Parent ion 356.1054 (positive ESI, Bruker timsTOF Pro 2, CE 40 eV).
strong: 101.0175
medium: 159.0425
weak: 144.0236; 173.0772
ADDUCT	[M+H]+
FORMULA	C16H16F3N3OS
FRAGMENTS	159.0425 C8H6F3+
RDBE	9
SMILES	Cc1nnsc1C(=O)NC1CCCC1c1ccccc1C(F)(F)F
NAME	4-methyl-N-{2-[2-(trifluoromethyl)phenyl]cyclopentyl}-1,2,3-thiadiazole-5-carboxamide
